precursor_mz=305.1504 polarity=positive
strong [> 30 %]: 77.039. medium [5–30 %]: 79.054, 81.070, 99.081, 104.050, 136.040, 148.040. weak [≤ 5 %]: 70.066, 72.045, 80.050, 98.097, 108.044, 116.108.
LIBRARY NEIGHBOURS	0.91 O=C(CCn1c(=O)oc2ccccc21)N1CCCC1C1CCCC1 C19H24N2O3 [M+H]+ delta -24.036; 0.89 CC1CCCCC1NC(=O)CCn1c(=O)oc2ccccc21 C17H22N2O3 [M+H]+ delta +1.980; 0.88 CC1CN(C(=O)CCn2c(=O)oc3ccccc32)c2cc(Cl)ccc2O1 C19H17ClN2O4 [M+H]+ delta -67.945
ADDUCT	[M+H]+
CANDIDATE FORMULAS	C17H16N6 (-1.7 ppm), C8H22ClFN6O3 (+1.7 ppm), C16H20N2O4 (+2.7 ppm), C14H25O5P (-2.8 ppm); 29 CHNOPSFCl formulas within 10 ppm
FORMULA	C16H20N2O4
FRAGMENTS	148.040 C8H6NO2+; 136.040 C7H6NO2+; 77.039 C6H5+
RDBE	8
SMILES	CC(NC(=O)CCn1c(=O)oc2ccccc21)C1CCCO1
INSTRUMENT	Bruker timsTOF Pro 2
COLLISION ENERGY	60 eV
CCS	168.1
